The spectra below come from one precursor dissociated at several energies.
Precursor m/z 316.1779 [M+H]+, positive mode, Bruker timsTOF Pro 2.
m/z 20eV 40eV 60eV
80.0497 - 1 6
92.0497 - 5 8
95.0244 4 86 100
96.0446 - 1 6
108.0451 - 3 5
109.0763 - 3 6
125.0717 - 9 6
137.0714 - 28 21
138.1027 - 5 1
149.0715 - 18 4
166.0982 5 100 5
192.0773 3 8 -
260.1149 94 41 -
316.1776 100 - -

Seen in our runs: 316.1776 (C16H22N5O2+) tops the low-energy scan, 95.0244 (C4H3N2O+) tops the high-energy scan.
Fragments	260.1149 C12H14N5O2+, 166.0982 C8H12N3O+, 149.0715 C8H9N2O+, 137.0714 C7H9N2O+, 95.0244 C4H3N2O+
Formula	C16H21N5O2
Name	7-(1-tert-butyl-1H-pyrazole-4-carbonyl)-3-methyl-3H,4H,5H,6H,7H,8H-pyrido[3,4-d]pyrimidin-4-one
Smiles	Cn1cnc2c(c1=O)CCN(C(=O)c1cnn(C(C)(C)C)c1)C2
